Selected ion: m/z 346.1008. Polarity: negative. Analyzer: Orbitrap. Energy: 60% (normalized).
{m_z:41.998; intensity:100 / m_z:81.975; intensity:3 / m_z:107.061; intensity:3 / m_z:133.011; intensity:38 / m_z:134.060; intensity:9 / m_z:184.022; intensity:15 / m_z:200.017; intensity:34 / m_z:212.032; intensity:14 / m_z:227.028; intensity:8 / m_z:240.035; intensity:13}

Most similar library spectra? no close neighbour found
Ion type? [M-H]-
Formula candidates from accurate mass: C11H21Cl2F2N5O (-3.0 ppm), C20H14FN3O2 (+3.1 ppm), C20H17N3OS (-3.3 ppm), C15H20F2NO4P (-5.0 ppm); 45 CHNOPSFCl formulas within 5 ppm
Which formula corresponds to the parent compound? C20H17N3OS
Peak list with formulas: 240.035 C13H8N2OS-, 227.028 C12H7N2OS-, 41.998 CNO-
Which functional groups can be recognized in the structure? aniline nitrogen; benzene ring; thiophene; pyrimidine
Structure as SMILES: Cc1cccc(NCc2nc3scc(-c4ccccc4)c3c(=O)[nH]2)c1
